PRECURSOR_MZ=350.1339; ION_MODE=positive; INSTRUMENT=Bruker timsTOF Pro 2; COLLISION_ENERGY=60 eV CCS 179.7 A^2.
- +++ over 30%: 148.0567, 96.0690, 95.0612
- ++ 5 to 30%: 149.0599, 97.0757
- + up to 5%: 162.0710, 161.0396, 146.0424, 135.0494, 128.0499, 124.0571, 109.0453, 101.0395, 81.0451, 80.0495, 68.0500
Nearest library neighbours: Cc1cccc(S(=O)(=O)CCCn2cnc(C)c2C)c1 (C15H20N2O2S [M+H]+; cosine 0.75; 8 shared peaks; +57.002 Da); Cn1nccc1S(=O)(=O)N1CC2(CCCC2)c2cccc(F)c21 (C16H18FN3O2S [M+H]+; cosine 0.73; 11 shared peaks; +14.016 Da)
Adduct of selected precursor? [M+H]+
What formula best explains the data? C17H20FN3O2S
Structure, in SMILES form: C12(CCCC1)CN(S(=O)(=O)c1cnn(C)c1C)c1cccc(F)c12
Annotated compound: 1'-[(1,5-dimethyl-1H-pyrazol-4-yl)sulfonyl]-4'-fluoro-1',2'-dihydrospiro[cyclopentane-1,3'-indole]
